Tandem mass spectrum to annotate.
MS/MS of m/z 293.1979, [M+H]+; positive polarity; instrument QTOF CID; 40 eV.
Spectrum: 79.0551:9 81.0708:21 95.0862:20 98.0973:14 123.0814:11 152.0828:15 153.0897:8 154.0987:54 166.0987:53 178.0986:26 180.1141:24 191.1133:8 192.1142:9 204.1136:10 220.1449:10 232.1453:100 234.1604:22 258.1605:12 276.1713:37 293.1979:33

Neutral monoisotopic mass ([M+H]+): 293.1979 - 1.0073 = 292.1906 Da
Mass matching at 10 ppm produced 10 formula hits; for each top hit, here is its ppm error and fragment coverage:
C12H25FN4O3 -1.5 ppm, 62%
C15H24N4O2 +2.4 ppm, 84%
C10H25ClN8 +5.3 ppm, 70%
The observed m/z 154.0987 matches C7H12N3O+, which is contained in C15H24N4O2 and absent from C10H25ClN8.
Most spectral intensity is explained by C15H24N4O2; it sits at +2.4 ppm with RDBE 6.
Fragment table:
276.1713 C15H22N3O2+, loss of ammonia (H3N)
234.1604 C13H20N3O+, loss of C2H5NO
232.1453 C13H18N3O+, loss of C2H7NO
180.1141 C9H14N3O+, loss of C6H11NO
178.0986 C9H12N3O+, loss of C6H13NO
166.0987 C8H12N3O+, loss of C7H13NO
154.0987 C7H12N3O+, loss of C8H13NO
All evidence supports C15H24N4O2 with the connectivity COc1nc(C)nc(N2CCCC(CC(N)=O)CC2)c1C.
This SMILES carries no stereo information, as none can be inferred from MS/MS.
